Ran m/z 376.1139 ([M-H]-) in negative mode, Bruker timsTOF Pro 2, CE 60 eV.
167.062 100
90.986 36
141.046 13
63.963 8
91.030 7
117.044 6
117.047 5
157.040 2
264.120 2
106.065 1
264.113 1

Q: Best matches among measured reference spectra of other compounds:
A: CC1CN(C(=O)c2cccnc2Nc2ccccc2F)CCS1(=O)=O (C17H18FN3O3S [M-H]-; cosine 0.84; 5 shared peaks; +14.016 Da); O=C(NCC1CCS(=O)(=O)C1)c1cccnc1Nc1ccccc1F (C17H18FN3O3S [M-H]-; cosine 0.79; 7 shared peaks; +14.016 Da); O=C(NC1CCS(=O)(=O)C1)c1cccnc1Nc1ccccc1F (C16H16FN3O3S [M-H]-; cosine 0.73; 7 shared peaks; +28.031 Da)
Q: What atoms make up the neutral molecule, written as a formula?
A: C18H20FN3O3S
Q: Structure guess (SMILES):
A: CC1(C)CN(C(=O)c2cccnc2Nc2ccccc2F)CCS1(=O)=O
